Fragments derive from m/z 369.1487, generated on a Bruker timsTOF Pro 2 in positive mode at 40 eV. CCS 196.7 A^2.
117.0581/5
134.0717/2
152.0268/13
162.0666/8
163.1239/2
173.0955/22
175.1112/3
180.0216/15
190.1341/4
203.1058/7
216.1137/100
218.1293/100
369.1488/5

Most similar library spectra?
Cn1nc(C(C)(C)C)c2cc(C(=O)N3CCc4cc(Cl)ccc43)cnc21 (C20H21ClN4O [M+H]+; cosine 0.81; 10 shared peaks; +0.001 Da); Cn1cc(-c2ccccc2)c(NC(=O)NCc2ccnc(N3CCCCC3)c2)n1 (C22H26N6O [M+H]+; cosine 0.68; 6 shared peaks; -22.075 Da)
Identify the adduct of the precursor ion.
[M+H]+
Which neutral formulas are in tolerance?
C20H21ClN4O (+2.8 ppm), C14H23ClF2N4O3 (-3.4 ppm), C17H24F4O2S (-5.1 ppm), C8H23F3N8OS2 (+7.0 ppm), C23H19F3O (+7.1 ppm); 95 CHNOPSFCl formulas within 10 ppm
Which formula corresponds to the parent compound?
C20H21ClN4O
Determine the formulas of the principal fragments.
218.1293 C12H16N3O+; 216.1137 C12H14N3O+; 190.1341 C11H16N3+; 180.0216 C9H7ClNO+; 162.0666 C8H8N3O+; 152.0268 C8H7ClN+; 117.0581 C8H7N+
What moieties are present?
amide, benzene ring, pyridine, pyrazole, aryl chloride
Proposed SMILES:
Cn1nc(C(C)(C)C)c2cc(C(=O)N3Cc4cccc(Cl)c4C3)cnc21
